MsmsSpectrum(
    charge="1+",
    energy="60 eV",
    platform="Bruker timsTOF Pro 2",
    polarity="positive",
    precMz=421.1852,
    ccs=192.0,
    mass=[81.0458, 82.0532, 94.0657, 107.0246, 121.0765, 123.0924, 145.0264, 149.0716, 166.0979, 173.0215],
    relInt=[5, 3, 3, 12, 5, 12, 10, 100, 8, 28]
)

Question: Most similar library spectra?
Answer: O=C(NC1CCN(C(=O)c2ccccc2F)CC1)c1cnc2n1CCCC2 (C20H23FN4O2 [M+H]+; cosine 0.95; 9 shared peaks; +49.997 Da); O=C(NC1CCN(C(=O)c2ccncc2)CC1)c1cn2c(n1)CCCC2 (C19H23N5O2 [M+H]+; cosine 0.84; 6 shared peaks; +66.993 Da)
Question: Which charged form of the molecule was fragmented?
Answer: [M+H]+
Question: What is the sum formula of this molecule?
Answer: C21H23F3N4O2
Question: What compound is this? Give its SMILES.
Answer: O=C(NC1CCN(C(=O)c2ccccc2C(F)(F)F)CC1)c1cnc2n1CCCC2
Question: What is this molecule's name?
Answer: N-{1-[2-(trifluoromethyl)benzoyl]piperidin-4-yl}-5H,6H,7H,8H-imidazo[1,2-a]pyridine-3-carboxamide
